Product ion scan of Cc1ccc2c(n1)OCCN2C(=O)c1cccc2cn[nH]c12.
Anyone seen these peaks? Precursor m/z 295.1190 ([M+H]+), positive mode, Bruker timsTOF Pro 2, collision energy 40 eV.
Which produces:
small peaks (<5%) | 92.0502 [C6H6N+] 95.0611 [C5H7N2+] 123.0925 [C7H11N2+] 124.0642 [C6H8N2O+] 133.0766 [C8H9N2+] 149.0719 [C8H9N2O+] 171.0560 [C10H7N2O+]
mid-size peaks (5-30%) | 90.0345 [C6H4N+]
big peaks (>30%) | 117.0453 [C7H5N2+] 145.0403 [C8H5N2O+] 151.0871 [C8H11N2O+]
CCS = 169.9
